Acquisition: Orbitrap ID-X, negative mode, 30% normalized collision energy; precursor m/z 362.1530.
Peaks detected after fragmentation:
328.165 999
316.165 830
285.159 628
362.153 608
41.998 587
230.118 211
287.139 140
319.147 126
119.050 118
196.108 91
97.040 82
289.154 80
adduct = [M-H]-
neutral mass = 363.1617
precursor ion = C18H24N3O3S-
formula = C18H25N3O3S
rdbe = 8
class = Biotin and derivatives
name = Biotinyl tyramide
smiles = O=C(CCCCC1SCC2NC(=O)NC21)NCCc1ccc(O)cc1
